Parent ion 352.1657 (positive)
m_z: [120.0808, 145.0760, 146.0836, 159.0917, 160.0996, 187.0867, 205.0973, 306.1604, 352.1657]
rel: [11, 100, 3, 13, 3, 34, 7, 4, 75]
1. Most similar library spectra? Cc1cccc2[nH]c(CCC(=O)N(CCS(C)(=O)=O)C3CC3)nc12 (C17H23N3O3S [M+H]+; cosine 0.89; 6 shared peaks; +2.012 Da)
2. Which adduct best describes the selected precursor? [M+H]+
3. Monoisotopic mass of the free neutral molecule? 351.1583
4. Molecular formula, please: C20H21N3O3
5. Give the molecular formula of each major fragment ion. 306.1604 C19H20N3O+, 187.0867 C11H11N2O+, 160.0996 C10H12N2+, 159.0917 C10H11N2+, 146.0836 C9H10N2+, 145.0760 C9H9N2+, 120.0808 C8H10N+
6. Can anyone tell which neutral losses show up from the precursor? CH2O2 (formic acid (or H2O + CO)) to 306.1604
7. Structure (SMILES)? Cn1cnc2cc(CCC(=O)NC(Cc3ccccc3)C(=O)O)ccc21
8. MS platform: Orbitrap ID-X
9. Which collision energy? stepped or merged NCE 20/30/45/60
